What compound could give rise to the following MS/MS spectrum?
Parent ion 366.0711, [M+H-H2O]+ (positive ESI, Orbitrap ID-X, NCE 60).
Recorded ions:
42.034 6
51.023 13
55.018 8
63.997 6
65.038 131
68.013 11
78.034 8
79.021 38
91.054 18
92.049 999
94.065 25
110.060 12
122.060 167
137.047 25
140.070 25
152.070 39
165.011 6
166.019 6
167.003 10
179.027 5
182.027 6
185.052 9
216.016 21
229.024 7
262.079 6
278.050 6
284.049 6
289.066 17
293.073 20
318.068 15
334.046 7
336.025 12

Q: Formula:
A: C16H15F2N3O4S
Q: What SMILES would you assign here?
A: COc1ccnc(C[S+]([O-])c2nc3ccc(OC(F)F)cc3[nH]2)c1OC
Q: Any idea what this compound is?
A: pantoprazole
